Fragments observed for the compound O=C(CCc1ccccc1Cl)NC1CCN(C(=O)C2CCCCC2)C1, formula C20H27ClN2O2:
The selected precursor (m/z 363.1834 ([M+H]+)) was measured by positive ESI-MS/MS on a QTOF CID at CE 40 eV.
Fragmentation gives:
70.0658 ... 50 [C4H8N+]; 83.0860 ... 98 [C6H11+]; 87.0922 ... 100 [C4H11N2+]; 139.0311 ... 50 [C8H8Cl+]; 167.0259 ... 4 [C9H8ClO+]; 197.1658 ... 7 [C11H21N2O+]; 236.0841 ... 5 [C13H15ClNO+]; 253.1109 ... 85 [C13H18ClN2O+]
CCS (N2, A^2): 185.4
